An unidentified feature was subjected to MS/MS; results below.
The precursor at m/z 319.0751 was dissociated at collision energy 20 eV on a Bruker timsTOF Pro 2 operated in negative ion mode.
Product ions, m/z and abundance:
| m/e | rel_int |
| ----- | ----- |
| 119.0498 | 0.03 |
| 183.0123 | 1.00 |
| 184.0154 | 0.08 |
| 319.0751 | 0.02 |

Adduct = [M-H]-
Formula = C15H16N2O4S
Smiles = Cc1noc(C2CC2)c1NS(=O)(=O)c1ccc2c(c1)CCO2
Name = N-(5-cyclopropyl-3-methyl-1,2-oxazol-4-yl)-2,3-dihydro-1-benzofuran-5-sulfonamide
